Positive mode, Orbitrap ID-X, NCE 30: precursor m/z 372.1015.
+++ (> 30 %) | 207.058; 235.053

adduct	[M+H]+
neutral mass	371.0940
formula	C18H17N3O4S
smiles	c12cc(NC(=O)CN(C)c3nc4c(OC)cccc4s3)ccc1OCO2
